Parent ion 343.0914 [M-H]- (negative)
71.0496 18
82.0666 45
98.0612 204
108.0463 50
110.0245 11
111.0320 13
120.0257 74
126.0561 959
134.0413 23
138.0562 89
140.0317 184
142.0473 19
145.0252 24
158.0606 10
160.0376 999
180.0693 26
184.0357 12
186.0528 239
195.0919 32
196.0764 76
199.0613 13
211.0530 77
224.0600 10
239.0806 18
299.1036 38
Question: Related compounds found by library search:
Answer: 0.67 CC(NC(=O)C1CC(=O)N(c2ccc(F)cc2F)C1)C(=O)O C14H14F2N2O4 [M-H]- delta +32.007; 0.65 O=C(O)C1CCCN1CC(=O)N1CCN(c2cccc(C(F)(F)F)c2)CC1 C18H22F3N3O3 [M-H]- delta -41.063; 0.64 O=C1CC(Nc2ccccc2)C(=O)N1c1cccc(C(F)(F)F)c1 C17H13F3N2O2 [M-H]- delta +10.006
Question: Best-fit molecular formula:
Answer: C15H15F3N2O4
Question: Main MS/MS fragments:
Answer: 186.0528 C9H7F3N-, 160.0376 C7H5F3N-, 140.0317 C7H4F2N-, 138.0562 C7H8NO2-, 126.0561 C6H8NO2-, 120.0257 C7H3FN-, 98.0612 C5H8NO-, 82.0666 C5H8N-
Question: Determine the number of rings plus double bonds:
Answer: 8
Question: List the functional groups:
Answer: carboxylic acid; amide; lactam; benzene ring; trifluoromethyl
Question: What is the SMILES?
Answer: FC(F)(F)c1ccccc1N1CCC(NC(=O)C(C)C(=O)O)C1=O
Question: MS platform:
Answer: Bruker timsTOF Pro 2
Question: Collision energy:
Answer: 40 eV
Question: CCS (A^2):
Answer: 179.8
